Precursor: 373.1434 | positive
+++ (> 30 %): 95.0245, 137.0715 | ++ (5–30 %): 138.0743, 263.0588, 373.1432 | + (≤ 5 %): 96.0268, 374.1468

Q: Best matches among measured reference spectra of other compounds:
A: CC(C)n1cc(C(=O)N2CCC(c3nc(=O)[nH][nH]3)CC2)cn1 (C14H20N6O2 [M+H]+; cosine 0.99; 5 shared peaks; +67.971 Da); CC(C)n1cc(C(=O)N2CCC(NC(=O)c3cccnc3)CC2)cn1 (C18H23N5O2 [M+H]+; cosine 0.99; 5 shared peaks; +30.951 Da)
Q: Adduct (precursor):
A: [M+H]+
Q: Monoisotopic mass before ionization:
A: 372.1353
Q: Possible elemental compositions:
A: C19H21ClN4O2 (+2.2 ppm), C13H21F4N4O2P (+6.2 ppm), C13H26ClFN4O3S (-9.9 ppm); 107 CHNOPSFCl formulas within 10 ppm
Q: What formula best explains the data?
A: C19H21ClN4O2
Q: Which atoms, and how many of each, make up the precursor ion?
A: C19H22ClN4O2+
Q: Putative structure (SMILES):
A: CC(C)n1cc(C(=O)N2CCC(c3nc4cc(Cl)ccc4o3)CC2)cn1
Q: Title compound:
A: 5-chloro-2-{1-[1-(propan-2-yl)-1H-pyrazole-4-carbonyl]piperidin-4-yl}-1,3-benzoxazole
Q: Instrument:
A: Bruker timsTOF Pro 2
Q: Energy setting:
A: stepped 20/40/60 eV
Q: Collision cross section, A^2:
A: 192.8
